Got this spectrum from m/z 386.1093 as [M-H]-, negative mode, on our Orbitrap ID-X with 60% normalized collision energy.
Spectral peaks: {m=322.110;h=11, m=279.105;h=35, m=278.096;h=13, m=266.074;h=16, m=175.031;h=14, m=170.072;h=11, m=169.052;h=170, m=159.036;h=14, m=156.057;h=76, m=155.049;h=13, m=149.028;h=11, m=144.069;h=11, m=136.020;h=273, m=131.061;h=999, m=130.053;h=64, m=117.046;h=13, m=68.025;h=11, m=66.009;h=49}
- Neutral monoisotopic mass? 387.1165
- Any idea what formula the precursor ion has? C18H17FN5O2S-
- Can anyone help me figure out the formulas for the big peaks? 279.105 C16H12FN4-; 169.052 C9H5N4-; 156.057 C9H6N3-
- Predicted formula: C18H18FN5O2S
- In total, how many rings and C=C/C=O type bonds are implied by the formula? 12
- Which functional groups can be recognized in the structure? methoxy, aniline nitrogen, benzene ring, aryl fluoride
- Connectivity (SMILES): c1(-c2ncnc(Nc3cccc(CS(C)(=N)=O)c3)n2)ccc(F)cc1OC
- Annotated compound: Atuveciclib
